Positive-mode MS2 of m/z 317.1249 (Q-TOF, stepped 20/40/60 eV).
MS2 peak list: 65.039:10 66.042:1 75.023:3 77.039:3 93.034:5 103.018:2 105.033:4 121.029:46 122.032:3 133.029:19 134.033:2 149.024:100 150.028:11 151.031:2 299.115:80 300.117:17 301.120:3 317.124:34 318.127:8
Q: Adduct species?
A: [M+H]+
Q: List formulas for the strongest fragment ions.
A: 299.115 C15H15N4O3+, 149.024 C8H5O3+, 133.029 C8H5O2+, 121.029 C7H5O2+, 65.039 C5H5+
Q: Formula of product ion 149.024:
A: C8H5O3+
Q: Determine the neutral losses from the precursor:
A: H2O (water) to 299.115
Q: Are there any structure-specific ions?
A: 105.033 = benzoyl, 77.039 = phenyl
Q: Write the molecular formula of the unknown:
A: C15H16N4O4
Q: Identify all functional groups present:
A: carboxylic acid, amide, benzene ring, piperidine
Q: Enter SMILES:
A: O=C(O)c1cccc(C(=O)N2CCCC(c3nc(=O)[nH][nH]3)C2)c1
